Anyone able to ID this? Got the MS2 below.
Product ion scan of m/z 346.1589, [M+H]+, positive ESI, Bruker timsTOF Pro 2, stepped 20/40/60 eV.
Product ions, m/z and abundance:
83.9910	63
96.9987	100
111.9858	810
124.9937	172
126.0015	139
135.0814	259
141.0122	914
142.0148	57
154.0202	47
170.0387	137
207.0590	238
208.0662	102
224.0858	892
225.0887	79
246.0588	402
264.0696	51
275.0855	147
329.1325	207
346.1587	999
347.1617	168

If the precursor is [M+H]+, then M = 346.1589 - 1.0073 = 345.1516 Da.
Q: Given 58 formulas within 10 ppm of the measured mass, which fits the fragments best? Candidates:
C12H29Cl2N5S -1.3 ppm, 80%
C18H23N3O2S +1.5 ppm, 91%
C15H24FN3O3S -1.8 ppm, 78%
C13H24ClN7S +4.0 ppm, 93%
C11H20FN9OS +6.0 ppm, 93%
Tie-break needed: C18H23N3O2S = C13H24ClN7S on fragment coverage. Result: C18H23N3O2S (+1.5 ppm, RDBE 9).
Main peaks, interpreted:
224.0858 C10H14N3OS+, loss of C8H10O
207.0590 C10H11N2OS+, loss of C8H13NO
141.0122 C5H5N2OS+, loss of C13H19NO
135.0814 C9H11O+, loss of C9H13N3OS
111.9858 C4H2NOS+, loss of C14H22N2O
Give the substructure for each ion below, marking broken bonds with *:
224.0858 *C1CCN(C(=O)c2csc(CN)n2)CC1
207.0590 *Cc1nc(C(=O)N2CCC(*)CC2)cs1
141.0122 *C(=O)c1csc(CN)n1
135.0814 *C(*)Oc1cc(C)ccc1C
Record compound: 1-{4-[4-(2,5-dimethylphenoxy)piperidine-1-carbonyl]-1,3-thiazol-2-yl}methanamine [C18H23N3O2S] C1CN(C(=O)c2csc(CN)n2)CCC1Oc1cc(C)ccc1C
Closely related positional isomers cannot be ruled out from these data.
